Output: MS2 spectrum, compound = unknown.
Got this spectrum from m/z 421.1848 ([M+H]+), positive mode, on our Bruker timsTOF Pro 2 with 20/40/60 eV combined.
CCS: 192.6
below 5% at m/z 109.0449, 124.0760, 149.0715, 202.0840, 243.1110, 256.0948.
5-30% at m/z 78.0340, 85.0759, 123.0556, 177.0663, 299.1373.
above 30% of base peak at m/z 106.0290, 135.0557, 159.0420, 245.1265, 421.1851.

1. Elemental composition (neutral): C21H23F3N4O2
2. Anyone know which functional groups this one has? amide, tertiary amine, benzene ring, pyridine, piperazine, trifluoromethyl
3. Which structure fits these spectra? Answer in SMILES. FC(F)(F)c1cccc(CN2CCN(C(=O)CCNC(=O)c3ccncc3)CC2)c1
